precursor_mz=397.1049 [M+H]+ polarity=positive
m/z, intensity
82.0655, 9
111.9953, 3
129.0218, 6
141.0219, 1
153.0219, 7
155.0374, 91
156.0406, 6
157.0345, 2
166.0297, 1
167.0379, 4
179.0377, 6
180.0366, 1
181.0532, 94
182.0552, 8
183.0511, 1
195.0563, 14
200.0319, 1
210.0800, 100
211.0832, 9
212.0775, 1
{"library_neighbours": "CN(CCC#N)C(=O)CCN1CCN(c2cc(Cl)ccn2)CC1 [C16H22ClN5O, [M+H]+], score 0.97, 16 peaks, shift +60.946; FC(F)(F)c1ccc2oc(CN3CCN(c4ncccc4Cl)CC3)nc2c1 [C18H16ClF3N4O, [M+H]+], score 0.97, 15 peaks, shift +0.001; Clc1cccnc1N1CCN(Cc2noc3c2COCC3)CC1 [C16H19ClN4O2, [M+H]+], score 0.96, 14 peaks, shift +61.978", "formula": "C18H16ClF3N4O", "precursor_ion": "C18H17ClF3N4O+", "fragments": "181.0532 C9H10ClN2+, 155.0374 C7H8ClN2+, 82.0655 C5H8N+", "smiles": "FC(F)(F)c1ccc2oc(CN3CCN(c4ccc(Cl)cn4)CC3)nc2c1", "instrument": "Bruker timsTOF Pro 2", "collision_energy": "40 eV", "ccs": "190.4"}
